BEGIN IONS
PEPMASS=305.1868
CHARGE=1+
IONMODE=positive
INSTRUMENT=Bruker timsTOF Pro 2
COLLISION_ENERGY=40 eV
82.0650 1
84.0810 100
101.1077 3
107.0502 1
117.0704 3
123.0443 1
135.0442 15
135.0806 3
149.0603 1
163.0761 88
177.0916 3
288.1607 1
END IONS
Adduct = [M+H]+
Formula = C17H24N2O3
Name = 1-(3-aminopiperidin-1-yl)-3-(3,4-dihydro-2H-1,5-benzodioxepin-7-yl)propan-1-one
Smiles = C(Cc1ccc2c(c1)OCCCO2)C(=O)N1CCCC(N)C1
